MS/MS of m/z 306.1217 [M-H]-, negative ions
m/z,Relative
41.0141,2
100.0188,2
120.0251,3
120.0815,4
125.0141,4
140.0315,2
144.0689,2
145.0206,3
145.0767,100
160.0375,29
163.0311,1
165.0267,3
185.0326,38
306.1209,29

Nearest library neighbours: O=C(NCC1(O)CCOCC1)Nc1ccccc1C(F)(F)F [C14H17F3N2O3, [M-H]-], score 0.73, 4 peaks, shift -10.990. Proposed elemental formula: C16H16F3N3. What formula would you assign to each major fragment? 185.0326 C8H4F3N2-; 145.0767 C9H9N2-; 120.0815 C8H10N-. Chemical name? 1A-116. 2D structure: c1(C)cc(C)cc(NC(N)=Nc2ccccc2C(F)(F)F)c1. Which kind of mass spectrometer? Orbitrap ID-X. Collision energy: stepped or merged NCE 15/20/60.
